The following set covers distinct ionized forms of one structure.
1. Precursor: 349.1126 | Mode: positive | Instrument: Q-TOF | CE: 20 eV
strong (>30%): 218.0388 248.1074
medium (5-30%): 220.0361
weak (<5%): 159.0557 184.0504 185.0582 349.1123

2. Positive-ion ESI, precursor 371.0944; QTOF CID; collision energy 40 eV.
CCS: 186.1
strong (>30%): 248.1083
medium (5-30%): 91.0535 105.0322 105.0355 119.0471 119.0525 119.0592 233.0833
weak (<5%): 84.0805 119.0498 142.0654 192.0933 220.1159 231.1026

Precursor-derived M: 348.1053 from 349.1126 as [M+H]+, 348.1052 from 371.0944 as [M+Na]+.
Deduce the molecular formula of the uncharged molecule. C19H16N4OS
Major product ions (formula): from the [M+Na]+ precursor, 248.1083 C17H14NO+, 231.1026 C15H14NNa+, 142.0654 C10H8N+, 119.0498 C8H7O+, 91.0535 C7H7+
Elucidated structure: C#Cc1cccc(N(C)C(=O)c2ccccc2CSc2nnc[nH]2)c1
Identify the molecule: N-(3-ethynylphenyl)-N-methyl-2-[(4H-1,2,4-triazol-3-ylsulfanyl)methyl]benzamide
